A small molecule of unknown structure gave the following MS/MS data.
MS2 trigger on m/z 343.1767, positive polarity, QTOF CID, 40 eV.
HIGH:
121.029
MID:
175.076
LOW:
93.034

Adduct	[M+H]+
Formula	C18H22N4O3
Smiles	COC1CC(c2ncn[nH]2)N(C(=O)c2ccc(OCC3CC3)cc2)C1
